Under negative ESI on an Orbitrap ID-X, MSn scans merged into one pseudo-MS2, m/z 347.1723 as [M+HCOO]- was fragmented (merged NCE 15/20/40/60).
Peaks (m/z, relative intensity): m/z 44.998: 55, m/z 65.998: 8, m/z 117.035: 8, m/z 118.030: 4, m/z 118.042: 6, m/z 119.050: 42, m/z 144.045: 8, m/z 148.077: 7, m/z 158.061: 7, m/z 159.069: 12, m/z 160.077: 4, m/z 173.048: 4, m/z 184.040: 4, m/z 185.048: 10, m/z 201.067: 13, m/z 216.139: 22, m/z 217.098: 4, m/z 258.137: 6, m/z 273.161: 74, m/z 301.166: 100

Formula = C16H22N4O2
Smiles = CC(c1cccc(O)c1)N(C)C(=O)c1cn(C(C)(C)C)nn1
